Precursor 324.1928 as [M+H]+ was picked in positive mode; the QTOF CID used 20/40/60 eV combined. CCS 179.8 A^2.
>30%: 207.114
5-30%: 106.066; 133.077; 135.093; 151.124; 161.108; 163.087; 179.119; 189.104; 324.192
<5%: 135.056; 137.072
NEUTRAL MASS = 323.1845
FORMULA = C16H25N3O4
SMILES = CCn1cc(C(=O)NC2COCC2OC)c(C2CCOCC2)n1
